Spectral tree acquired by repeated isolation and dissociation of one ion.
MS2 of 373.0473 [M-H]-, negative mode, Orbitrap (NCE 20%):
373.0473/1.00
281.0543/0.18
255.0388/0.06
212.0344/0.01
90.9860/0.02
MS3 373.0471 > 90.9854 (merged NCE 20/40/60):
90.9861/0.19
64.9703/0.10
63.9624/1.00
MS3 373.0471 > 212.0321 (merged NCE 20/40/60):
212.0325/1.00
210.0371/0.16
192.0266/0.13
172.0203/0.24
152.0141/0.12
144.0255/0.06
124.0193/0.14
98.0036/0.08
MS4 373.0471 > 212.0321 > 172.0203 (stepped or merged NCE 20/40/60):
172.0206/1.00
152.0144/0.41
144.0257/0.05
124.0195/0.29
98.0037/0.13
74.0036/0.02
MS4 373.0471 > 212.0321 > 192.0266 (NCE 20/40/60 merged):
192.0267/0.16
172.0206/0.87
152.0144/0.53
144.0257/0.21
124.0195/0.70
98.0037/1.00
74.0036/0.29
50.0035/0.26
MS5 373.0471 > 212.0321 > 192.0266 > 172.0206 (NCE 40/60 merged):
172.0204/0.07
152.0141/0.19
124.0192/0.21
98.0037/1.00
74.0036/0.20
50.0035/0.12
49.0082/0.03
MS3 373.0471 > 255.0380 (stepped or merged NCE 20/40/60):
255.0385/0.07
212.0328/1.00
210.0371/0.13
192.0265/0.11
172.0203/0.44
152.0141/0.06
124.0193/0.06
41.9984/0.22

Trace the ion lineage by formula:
C15H12F3N2O4S- -(C13H9F3N2O2)-> C2H3O2S-
Q: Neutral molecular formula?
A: C15H13F3N2O4S
Q: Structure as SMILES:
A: O=C(c1cc2cccc(C(F)(F)F)c2[nH]c1=O)N1CCS(=O)(=O)CC1
